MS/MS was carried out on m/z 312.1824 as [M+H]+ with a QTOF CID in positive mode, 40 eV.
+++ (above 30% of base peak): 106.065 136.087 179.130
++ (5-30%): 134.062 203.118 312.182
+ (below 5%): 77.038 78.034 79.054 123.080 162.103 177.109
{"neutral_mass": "311.1746", "precursor_ion": "C17H22N5O+", "formula": "C17H21N5O", "rdbe": "10", "groups": "amide, aniline nitrogen, pyridine, piperazine, pyrimidine", "name": "1-[4-(2-methylpyrimidin-4-yl)piperazin-1-yl]-2-(pyridin-3-yl)propan-1-one", "smiles": "Cc1nccc(N2CCN(C(=O)C(C)c3cccnc3)CC2)n1"}
